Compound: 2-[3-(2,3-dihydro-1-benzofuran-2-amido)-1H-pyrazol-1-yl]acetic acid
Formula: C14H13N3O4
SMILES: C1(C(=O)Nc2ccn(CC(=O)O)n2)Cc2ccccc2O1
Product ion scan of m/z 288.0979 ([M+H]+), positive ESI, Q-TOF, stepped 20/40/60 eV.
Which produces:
#;m/z;norm. int. [%];assignment
1;77.0395;7;C6H5+
2;91.0548;94;C7H7+
3;96.0562;52;C4H6N3+
4;103.0548;10;C8H7+
5;119.0497;55;C8H7O+
6;122.0354;44;C5H4N3O+
7;142.0617;71;C5H8N3O2+
8;152.0462;41;C6H6N3O2+
9;168.0410;7;C6H6N3O3+
10;242.0931;15;C13H12N3O2+
11;270.0880;7;C14H12N3O3+
12;288.0987;100;C14H14N3O4+
CCS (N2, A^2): 168.9
